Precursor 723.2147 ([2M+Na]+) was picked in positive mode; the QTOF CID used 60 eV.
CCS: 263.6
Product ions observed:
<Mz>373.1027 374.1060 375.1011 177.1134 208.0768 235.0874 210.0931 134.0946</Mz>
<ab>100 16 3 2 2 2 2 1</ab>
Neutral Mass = 350.1123
Formula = C17H22N2O2S2
Precursor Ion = C34H44N4NaO4S4+
Smiles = CC1CCCN(C(=O)CSCc2cc(-c3cccs3)on2)CC1
